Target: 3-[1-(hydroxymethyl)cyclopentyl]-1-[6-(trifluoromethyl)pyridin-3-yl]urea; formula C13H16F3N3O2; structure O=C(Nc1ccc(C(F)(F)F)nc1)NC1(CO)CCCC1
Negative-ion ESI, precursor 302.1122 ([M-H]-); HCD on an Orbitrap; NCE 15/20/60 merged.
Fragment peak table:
| m/z | rel. int. | ion |
|---|---|---|
| 302.1118 | 128 | C13H15F3N3O2- |
| 161.0326 | 999 | C6H4F3N2- |
| 141.0265 | 118 | C6H3F2N2- |
| 140.0711 | 90 | C7H10NO2- |
| 101.0140 | 28 | C6HN2- |
